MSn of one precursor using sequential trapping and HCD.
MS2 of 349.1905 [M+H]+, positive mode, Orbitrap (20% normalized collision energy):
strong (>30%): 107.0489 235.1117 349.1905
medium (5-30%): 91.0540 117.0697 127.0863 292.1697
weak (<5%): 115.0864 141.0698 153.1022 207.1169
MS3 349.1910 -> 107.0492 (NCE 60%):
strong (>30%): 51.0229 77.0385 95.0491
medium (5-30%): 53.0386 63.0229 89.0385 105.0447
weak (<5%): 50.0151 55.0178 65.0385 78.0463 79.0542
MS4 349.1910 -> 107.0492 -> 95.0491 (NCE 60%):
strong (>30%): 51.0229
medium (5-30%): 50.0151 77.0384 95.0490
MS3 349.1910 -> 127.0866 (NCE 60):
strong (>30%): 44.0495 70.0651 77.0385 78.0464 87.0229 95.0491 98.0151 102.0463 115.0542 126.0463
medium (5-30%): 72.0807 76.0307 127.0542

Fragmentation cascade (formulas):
C22H25N2O2+ -(C15H18N2O)-> C7H7O+ -(C)-> C6H7O+
C22H25N2O2+ -(C16H14O)-> C6H11N2O+
- What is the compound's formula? C22H24N2O2
- Suggested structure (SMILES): c12ccccc1COc1ccccc1C2=CCCN(C)C1CCNC1=O
